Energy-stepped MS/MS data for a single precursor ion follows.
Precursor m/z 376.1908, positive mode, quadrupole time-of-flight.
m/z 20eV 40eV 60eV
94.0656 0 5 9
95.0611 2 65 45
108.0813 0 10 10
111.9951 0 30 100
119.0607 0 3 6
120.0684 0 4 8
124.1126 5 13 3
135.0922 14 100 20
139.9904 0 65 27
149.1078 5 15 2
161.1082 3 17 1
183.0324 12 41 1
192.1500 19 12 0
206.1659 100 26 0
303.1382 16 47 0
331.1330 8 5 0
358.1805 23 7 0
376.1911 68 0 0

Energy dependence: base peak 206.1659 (C12H20N3+) at low CE -> 111.9951 (C5H3ClN+) at high CE.
{"adduct": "[M+H]+", "fragments": "358.1805 C19H25ClN5+; 303.1382 C16H20ClN4+; 206.1659 C12H20N3+; 192.1500 C11H18N3+; 183.0324 C8H8ClN2O+; 161.1082 C10H13N2+; 149.1078 C9H13N2+; 139.9904 C6H3ClNO+", "formula": "C19H26ClN5O", "smiles": "CCN1CCCC(CN(C)C(=O)c2ccc(Cl)cn2)C1c1cnn(C)c1"}
